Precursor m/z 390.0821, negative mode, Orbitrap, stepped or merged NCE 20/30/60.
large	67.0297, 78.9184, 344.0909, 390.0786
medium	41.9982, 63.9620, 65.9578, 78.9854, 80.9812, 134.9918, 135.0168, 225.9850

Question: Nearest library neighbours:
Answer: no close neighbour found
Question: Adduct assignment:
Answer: [M-H]-
Question: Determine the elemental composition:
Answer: C18H22BrN3O2
Question: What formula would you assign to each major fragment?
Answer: 78.9184 Br-; 67.0297 C3H3N2-; 41.9982 CNO-
Question: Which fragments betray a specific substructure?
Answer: 78.9184 = bromide; 41.9982 = cyanate
Question: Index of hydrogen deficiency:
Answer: 9
Question: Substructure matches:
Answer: amide, alcohol, benzene ring, imidazole, aryl bromide
Question: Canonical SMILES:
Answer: C1(O)CC(Cn2ccnc2)CC1NC(=O)CCc1cccc(Br)c1
